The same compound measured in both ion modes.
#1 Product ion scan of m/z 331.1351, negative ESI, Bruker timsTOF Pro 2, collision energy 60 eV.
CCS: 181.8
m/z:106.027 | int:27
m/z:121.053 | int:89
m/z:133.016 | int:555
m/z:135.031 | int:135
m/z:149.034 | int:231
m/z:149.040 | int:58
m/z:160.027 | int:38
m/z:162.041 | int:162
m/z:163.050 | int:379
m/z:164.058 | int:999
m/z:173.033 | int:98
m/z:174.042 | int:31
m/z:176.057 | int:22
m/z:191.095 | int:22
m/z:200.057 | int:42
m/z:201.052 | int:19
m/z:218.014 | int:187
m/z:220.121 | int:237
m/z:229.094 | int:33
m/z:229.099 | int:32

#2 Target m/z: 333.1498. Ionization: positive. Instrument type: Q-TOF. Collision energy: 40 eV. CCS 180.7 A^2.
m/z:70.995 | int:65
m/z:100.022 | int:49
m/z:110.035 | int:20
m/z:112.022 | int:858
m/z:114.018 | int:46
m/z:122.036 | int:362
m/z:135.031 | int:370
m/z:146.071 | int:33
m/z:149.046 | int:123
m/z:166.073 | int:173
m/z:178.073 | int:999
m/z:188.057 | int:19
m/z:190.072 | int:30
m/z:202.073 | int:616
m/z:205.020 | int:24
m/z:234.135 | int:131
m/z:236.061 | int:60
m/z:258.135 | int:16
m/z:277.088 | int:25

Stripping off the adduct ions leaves 332.1424 from 331.1351 as [M-H]-, 332.1425 from 333.1498 as [M+H]+.
1. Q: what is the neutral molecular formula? C15H20N6OS
2. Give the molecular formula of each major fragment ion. from the [M+H]+ precursor, 202.073 C9H8N5O+, 178.073 C7H8N5O+, 166.073 C6H8N5O+, 135.031 C5H3N4O+, 112.022 C5H6NS+
3. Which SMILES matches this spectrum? Cc1ncc(CN(C)c2nc3c(cnn3C(C)(C)C)c(=O)[nH]2)s1
